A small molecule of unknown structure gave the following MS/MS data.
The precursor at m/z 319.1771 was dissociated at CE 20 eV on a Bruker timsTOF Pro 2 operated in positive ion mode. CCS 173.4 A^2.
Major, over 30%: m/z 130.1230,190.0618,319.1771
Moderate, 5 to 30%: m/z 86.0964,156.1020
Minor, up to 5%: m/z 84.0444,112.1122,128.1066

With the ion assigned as [M+H]+, the free molecule has mass 319.1771 - 1.0073 = 318.1698.
For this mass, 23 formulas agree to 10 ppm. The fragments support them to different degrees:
C9H22N10OS -0.2 ppm, 100%
C13H23FN4O4 -1.6 ppm, 100%
C16H22N4O3 +2.0 ppm, 100%
Equal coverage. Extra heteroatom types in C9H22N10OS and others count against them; C16H22N4O3 stands (+2.0 ppm, RDBE 8).
Key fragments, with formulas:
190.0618 C9H8N3O2+, loss of C7H15NO
156.1020 C8H14NO2+, loss of C8H9N3O
130.1230 C7H16NO+, loss of C9H7N3O2
86.0964 C5H12N+, loss of C11H11N3O3
What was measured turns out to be CCC1CN(C(=O)Nc2cn(C)nc2-c2ccco2)CCCO1, i.e. C16H22N4O3.
